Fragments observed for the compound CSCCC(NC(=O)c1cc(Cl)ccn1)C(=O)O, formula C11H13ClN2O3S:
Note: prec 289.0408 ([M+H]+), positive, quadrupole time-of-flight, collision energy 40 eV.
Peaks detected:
+++, > 30 % at m/z 111.9952 / 139.9900.
++, 5–30 % at m/z 165.0217 / 195.0322.
+, ≤ 5 % at m/z 76.0178 / 139.0058 / 213.0052.
Collision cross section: 162.0
